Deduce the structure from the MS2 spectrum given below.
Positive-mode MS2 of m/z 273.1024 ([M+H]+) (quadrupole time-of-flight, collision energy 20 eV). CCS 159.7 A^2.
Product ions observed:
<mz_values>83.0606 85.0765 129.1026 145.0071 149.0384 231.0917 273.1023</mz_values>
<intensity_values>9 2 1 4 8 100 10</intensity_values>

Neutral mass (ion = [M+H]+): 273.1024 - 1.0073 = 272.0951 Da.
Q: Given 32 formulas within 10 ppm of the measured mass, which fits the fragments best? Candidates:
C10H13F5N2O +1.2 ppm, 100%
C8H10F2N8O +2.1 ppm, 100%
C10H16N4O3S +3.0 ppm, 100%
Equally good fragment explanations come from C10H16N4O3S and C10H13F5N2O. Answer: C10H16N4O3S, with +3.0 ppm error and RDBE 5.
Peak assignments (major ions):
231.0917 C8H15N4O2S+, loss of ketene (C2H2O)
149.0384 C4H9N2O2S+, loss of C6H8N2O
145.0071 C4H5N2O2S+, loss of C6H12N2O
83.0606 C4H7N2+, loss of C6H10N2O3S
Substructure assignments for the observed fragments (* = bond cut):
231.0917 *N1CCN(S(=O)(=O)c2cn[nH]c2C)CC1
149.0384 *N1CCN(S(*)(=O)=O)CC1
145.0071 *S(=O)(=O)c1cn[nH]c1C
83.0606 *c1cn[nH]c1C
Top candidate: 1-{4-[(5-methyl-1H-pyrazol-4-yl)sulfonyl]piperazin-1-yl}ethan-1-one, C10H16N4O3S, SMILES CC(=O)N1CCN(S(=O)(=O)c2cn[nH]c2C)CC1
